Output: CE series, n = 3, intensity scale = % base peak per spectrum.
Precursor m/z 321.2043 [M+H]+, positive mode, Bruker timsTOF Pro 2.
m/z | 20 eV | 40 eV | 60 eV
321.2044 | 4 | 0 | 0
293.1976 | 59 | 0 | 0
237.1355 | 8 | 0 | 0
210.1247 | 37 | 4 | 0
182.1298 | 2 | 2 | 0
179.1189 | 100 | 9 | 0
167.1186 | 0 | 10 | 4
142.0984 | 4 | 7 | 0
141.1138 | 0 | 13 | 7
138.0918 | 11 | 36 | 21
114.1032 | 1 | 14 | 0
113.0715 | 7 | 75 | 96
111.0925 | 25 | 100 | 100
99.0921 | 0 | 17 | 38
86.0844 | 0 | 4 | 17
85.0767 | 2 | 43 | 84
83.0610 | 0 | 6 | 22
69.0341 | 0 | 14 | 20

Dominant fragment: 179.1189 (C10H15N2O+) at low energy, 111.0925 (C6H11N2+) at high energy.
{"fragments": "179.1189 C10H15N2O+; 167.1186 C9H15N2O+; 141.1138 C6H13N4+; 138.0918 C8H12NO+; 113.0715 C5H9N2O+; 111.0925 C6H11N2+; 99.0921 C5H11N2+; 86.0844 C4H10N2+", "formula": "C15H24N6O2", "smiles": "C1CN(C(=O)Cn2nnnc2C(C)(C)C)CCN1C(=O)C1CC1"}
